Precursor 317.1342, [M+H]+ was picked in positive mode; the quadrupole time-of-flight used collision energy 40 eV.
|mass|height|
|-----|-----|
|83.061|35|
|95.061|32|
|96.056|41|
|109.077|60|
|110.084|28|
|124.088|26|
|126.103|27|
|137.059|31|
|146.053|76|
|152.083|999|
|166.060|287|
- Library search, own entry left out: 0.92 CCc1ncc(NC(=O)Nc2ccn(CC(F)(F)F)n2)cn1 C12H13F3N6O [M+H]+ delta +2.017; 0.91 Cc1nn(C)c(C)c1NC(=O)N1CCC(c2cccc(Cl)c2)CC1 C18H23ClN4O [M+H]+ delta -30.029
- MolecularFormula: C12H15F3N6O
- Major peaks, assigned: 166.060 C5H7F3N3+, 152.083 C7H10N3O+, 83.061 C4H7N2+
- Anyone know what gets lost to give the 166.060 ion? C7H9N3O
- Output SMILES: Cc1nn(C)c(C)c1NC(=O)Nc1ccn(CC(F)(F)F)n1
- Which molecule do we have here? 1-[1-(2,2,2-trifluoroethyl)-1H-pyrazol-3-yl]-3-(1,3,5-trimethyl-1H-pyrazol-4-yl)urea
